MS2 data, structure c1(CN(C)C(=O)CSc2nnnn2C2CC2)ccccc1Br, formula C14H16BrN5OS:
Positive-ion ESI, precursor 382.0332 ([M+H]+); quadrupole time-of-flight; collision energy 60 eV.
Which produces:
[71.9897,3]|[74.0057,2]|[89.0383,17]|[90.0464,42]|[108.0031,4]|[121.0111,2]|[122.0189,11]|[150.0365,20]|[168.9655,100]
Collision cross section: 175.4
